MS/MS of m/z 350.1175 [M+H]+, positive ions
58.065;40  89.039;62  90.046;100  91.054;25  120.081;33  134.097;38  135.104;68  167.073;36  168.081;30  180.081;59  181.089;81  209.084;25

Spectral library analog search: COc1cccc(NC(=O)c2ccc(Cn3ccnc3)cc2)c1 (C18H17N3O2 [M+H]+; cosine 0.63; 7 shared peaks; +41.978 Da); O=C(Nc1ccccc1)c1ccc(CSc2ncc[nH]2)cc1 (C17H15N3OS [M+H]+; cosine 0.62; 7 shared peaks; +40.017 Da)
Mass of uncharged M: 349.1096
Formula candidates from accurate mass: C11H22F3N3O2S2 (-0.9 ppm), C16H17ClFN5O (-1.0 ppm), C10H18F3N3O7 (+1.5 ppm), C16H19N3O4S (+1.7 ppm), C21H16FNO3 (-3.4 ppm); 44 CHNOPSFCl formulas within 5 ppm
Based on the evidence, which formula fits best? C16H19N3O4S
Precursor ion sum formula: C16H20N3O4S+
Major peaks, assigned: 135.104 C9H13N+, 134.097 C9H12N+, 120.081 C8H10N+, 91.054 C7H7+, 90.046 C7H6+, 89.039 C7H5+, 58.065 C3H8N+
Any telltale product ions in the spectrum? 91.054 = benzyl/tropylium, 58.065 = dimethyliminium
Classification: Benzene and substituted derivatives / Benzenesulfonamides
Proposed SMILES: CN(C)Cc1ccc(S(=O)(=O)n2ccc(C=CC(=O)NO)c2)cc1
Identified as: Resminostat
Instrument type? Orbitrap ID-X
Energy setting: NCE 60
